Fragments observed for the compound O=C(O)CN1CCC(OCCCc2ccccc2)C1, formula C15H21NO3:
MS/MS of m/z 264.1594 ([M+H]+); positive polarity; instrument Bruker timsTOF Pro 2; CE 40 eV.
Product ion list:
Strong (> 30 %)	91.0548	82.0656
Medium (5–30 %)	84.0813	100.0764	71.0499	218.1547	128.0709
Weak (≤ 5 %)	119.0860
